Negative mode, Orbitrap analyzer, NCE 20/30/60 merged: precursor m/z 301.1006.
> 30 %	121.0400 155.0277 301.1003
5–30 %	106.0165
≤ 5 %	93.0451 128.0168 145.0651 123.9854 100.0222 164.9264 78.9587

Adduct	[M-H]-
Neutral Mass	302.1089
Candidate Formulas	C10H21Cl2FN4O (+0.8 ppm), C15H20ClFO3 (-2.1 ppm), C16H18N2O2S (-3.4 ppm), C10H23ClN2O4S (+3.9 ppm); 24 CHNOPSFCl formulas within 5 ppm
Formula	C16H18N2O2S
Rdbe	9
Groups	amide; benzene ring; thiophene
Smiles	CNC(=O)c1ccsc1NC(=O)Cc1ccc(C)cc1C
